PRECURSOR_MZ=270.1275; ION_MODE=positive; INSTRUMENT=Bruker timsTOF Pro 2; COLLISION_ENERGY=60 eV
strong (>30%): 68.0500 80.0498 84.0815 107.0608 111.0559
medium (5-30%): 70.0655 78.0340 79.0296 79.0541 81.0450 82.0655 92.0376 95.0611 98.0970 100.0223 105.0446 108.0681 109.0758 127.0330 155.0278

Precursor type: [M+H]+. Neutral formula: C12H19N3O2S. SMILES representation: S(=O)(=O)(NC1(C(C)C)CC1)c1cnc2n1CCC2. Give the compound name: N-[1-(propan-2-yl)cyclopropyl]-5H,6H,7H-pyrrolo[1,2-a]imidazole-3-sulfonamide.
